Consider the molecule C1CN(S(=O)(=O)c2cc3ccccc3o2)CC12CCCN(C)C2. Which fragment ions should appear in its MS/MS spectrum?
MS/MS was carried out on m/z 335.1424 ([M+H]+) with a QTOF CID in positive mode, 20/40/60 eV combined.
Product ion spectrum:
peak 82.065 / 4 | peak 89.039 / 4 | peak 94.066 / 3 | peak 95.073 / 3 | peak 96.081 / 7 | peak 105.034 / 3 | peak 110.097 / 9 | peak 111.104 / 6 | peak 112.112 / 5 | peak 122.097 / 4 | peak 124.113 / 4 | peak 133.029 / 13 | peak 153.139 / 5 | peak 180.996 / 10 | peak 335.144 / 100
